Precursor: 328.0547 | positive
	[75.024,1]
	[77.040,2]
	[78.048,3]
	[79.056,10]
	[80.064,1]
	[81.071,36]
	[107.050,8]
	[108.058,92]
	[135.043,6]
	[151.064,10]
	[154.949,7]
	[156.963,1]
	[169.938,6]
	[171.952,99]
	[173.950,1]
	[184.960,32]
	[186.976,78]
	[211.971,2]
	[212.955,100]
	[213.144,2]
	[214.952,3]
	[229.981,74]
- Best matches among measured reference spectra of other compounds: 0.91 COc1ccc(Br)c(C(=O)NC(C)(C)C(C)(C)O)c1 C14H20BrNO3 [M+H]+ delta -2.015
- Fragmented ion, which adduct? [M+H]+
- What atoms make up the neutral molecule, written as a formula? C14H18BrNO3
- Functional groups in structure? amide; alcohol; methoxy; benzene ring; aryl bromide
- Annotation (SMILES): COc1ccc(Br)c(C(=O)NC2CCC(O)CC2)c1
- Which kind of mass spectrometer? Bruker timsTOF Pro 2
- CE: 40 eV
- Collision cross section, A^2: 167.7
